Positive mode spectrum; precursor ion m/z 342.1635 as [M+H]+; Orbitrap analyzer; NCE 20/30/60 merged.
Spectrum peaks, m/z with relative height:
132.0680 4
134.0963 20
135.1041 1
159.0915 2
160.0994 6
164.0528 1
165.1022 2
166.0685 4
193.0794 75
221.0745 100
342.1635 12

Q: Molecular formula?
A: C19H23N3OS
Q: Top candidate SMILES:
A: Cc1ccc(C)c(NC(=O)CSc2nc(C)c3c(n2)CCCC3)c1
